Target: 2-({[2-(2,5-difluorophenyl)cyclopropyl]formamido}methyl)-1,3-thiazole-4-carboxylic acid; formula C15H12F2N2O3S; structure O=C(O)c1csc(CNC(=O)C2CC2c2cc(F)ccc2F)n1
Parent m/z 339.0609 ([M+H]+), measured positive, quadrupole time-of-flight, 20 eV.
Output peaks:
141.0125 9%
141.9966 7%
153.0520 7% C9H7F2+
159.0233 16%
181.0469 100% C10H7F2O+
321.0521 22% C15H11F2N2O2S+
339.0613 25% C15H13F2N2O3S+
